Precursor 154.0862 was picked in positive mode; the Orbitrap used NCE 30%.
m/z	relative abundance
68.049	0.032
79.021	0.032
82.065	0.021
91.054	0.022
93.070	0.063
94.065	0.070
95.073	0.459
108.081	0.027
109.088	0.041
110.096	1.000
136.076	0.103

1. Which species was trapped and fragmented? [M+H]+
2. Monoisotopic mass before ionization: 153.0790
3. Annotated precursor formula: C8H12NO2+
4. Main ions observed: 136.076 C8H10NO+, 110.096 C7H12N+, 109.088 C7H11N+, 95.073 C6H9N+, 94.065 C6H8N+, 93.070 C7H9+
5. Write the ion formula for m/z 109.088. C7H11N+
6. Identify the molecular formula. C8H11NO2
7. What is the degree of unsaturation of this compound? 4
8. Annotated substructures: carboxylic acid
9. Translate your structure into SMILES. Cc1cc(C(=O)O)c(C)n1C
